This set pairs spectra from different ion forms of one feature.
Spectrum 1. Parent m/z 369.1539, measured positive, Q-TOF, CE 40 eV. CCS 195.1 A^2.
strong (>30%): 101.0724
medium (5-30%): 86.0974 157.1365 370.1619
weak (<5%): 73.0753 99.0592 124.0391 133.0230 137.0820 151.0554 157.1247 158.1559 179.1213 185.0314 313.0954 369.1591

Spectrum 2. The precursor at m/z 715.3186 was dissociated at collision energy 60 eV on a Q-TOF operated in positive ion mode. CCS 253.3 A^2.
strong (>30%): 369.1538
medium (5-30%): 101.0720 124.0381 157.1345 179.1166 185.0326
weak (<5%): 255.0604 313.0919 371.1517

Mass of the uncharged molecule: 346.1647 from 369.1539 as [M+Na]+; 346.1647 from 715.3186 as [2M+Na]+.
formula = C17H22N4O4
fragments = from the [2M+Na]+ precursor, 369.1538 C17H22N4NaO4+, 185.0326 C8H6N2NaO2+, 179.1166 C8H16N2NaO+, 157.1345 C8H17N2O+, 101.0720 C4H9N2O+
smiles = CN(CC(=O)NC(C)(C)C)Cc1nc(-c2ccc3c(c2)OCO3)no1
name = 2-({[3-(1,3-dioxaindan-5-yl)-1,2,4-oxadiazol-5-yl]methyl}(methyl)amino)-N-tert-butylacetamide
